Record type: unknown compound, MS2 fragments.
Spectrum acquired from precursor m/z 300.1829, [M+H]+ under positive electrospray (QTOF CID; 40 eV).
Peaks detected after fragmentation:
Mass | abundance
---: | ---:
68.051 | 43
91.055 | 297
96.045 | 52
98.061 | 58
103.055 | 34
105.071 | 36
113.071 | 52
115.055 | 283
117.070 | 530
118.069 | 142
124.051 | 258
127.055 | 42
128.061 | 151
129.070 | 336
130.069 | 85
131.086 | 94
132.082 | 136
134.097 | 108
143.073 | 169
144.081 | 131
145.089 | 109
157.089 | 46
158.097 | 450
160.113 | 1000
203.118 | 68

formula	C16H21N5O
smiles	CN1CCC(NC(=O)Cc2cnnn2C)C1c1ccccc1
